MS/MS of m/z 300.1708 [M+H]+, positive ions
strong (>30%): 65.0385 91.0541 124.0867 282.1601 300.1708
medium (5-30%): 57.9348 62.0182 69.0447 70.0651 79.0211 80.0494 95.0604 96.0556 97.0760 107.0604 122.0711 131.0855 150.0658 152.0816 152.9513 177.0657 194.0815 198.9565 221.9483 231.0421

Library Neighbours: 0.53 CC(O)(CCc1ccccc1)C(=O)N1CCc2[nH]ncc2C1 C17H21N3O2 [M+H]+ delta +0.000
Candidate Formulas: C9H23ClFN7O (-0.5 ppm), C17H21N3O2 (+0.5 ppm), C14H22FN3O3 (-3.3 ppm); 11 CHNOPSFCl formulas within 5 ppm
Formula: C17H21N3O2
Precursor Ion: C17H22N3O2+
Groups: amide; alcohol; benzene ring; pyrazole
Smiles: CC(O)(CCc1ccccc1)C(=O)N1CCCc2[nH]ncc21
Instrument: Orbitrap ID-X, MSn scans merged into one pseudo-MS2
Collision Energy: NCE 20/30/40/60 merged
